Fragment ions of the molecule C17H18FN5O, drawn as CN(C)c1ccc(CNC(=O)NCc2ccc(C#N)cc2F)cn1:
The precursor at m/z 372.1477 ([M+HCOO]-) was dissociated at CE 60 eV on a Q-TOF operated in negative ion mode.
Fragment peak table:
<ms2>
  <Peak mz="100.0197" intensity="1000" ion="C7H2N-"/>
  <Peak mz="118.0289" intensity="76" ion="C7H4NO-"/>
  <Peak mz="118.0321" intensity="61"/>
  <Peak mz="120.0281" intensity="118"/>
  <Peak mz="141.0200" intensity="59"/>
  <Peak mz="141.0482" intensity="183"/>
  <Peak mz="143.0267" intensity="55"/>
  <Peak mz="146.0444" intensity="74"/>
</ms2>
Ion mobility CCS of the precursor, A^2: 191.0
